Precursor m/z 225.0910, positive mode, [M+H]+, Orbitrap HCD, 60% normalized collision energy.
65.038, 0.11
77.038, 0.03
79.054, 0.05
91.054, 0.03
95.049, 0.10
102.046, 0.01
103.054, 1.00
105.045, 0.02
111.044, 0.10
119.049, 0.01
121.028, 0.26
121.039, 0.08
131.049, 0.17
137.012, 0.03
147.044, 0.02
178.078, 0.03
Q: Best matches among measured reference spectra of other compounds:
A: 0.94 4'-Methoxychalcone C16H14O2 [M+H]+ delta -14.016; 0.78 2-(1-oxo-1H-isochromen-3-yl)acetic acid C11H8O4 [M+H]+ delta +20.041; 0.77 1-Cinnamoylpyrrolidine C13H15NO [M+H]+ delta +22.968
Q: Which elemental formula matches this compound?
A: C15H12O2
Q: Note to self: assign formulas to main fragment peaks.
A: 131.049 C9H7O+; 121.028 C7H5O2+; 103.054 C8H7+; 95.049 C6H7O+; 65.038 C5H5+
Q: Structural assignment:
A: O=C(C=Cc1ccccc1)c1ccc(O)cc1
Q: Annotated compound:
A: 4'-Hydroxychalcone
